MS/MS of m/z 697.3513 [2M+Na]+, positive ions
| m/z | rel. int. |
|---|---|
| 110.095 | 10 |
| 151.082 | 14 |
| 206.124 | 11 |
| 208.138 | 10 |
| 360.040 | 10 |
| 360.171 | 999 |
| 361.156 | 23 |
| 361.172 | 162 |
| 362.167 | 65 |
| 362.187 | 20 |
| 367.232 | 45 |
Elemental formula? C17H24FN3O3. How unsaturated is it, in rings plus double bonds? 7. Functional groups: amide, urea, benzene ring, piperazine, aryl fluoride. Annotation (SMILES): CN(C)C(=O)N1CCN(C(=O)COc2ccccc2F)C(C)(C)C1. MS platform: Bruker timsTOF Pro 2. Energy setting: 60 eV. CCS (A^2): 260.8.
